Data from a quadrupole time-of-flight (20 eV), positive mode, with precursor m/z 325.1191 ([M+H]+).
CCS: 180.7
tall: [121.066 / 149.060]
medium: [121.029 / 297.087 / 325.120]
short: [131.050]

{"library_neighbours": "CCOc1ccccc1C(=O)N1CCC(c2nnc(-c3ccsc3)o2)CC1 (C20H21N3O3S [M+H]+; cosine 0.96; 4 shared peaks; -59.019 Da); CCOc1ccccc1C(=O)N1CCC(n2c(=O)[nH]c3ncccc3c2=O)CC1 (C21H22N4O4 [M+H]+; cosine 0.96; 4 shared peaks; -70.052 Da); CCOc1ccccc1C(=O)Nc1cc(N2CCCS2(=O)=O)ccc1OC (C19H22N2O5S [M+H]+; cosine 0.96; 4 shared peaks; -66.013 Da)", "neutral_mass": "324.1110", "candidate_formulas": "C18H16N2O4 (+2.5 ppm), C13H25ClN2OS2 (+6.6 ppm), C9H15F3N8S (+7.9 ppm), C11H21N2O7P (+9.8 ppm); 62 CHNOPSFCl formulas within 10 ppm", "formula": "C18H16N2O4", "precursor_ion": "C18H17N2O4+", "groups": "amide, imide, benzene ring", "smiles": "O=C(Nc1ccc2c(c1)C(=O)N(C)C2=O)c1ccccc1OCC"}
